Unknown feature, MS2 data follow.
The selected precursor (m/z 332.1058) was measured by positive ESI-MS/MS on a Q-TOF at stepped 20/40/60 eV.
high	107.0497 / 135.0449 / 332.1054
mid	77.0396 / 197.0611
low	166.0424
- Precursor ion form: [M+H]+
- Suggest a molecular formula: C18H18ClNO3
- Deduced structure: O=C(O)c1ccc(CN2CCOC(c3ccc(Cl)cc3)C2)cc1
